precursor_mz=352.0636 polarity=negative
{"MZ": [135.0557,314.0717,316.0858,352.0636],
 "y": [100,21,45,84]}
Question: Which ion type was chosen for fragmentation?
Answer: [M+Cl]-
Question: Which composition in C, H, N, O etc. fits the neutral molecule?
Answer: C16H16ClN3O2
Question: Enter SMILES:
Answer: O=C(NCCn1cnc(C2CC2)cc1=O)c1ccc(Cl)cc1
Question: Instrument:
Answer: Orbitrap ID-X
Question: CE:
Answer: NCE 15/20/60 merged
